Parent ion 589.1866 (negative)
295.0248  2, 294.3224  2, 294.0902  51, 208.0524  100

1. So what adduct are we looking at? [2M-H]-
2. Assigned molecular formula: C15H18ClNO3
3. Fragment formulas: 294.0902 C15H17ClNO3-, 208.0524 C11H11ClNO-
4. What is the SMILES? O=C(c1ccc(C)c(Cl)c1)N(CC(C)C(=O)O)C1CC1
5. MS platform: Bruker timsTOF Pro 2
6. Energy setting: 40 eV
7. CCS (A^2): 234.1
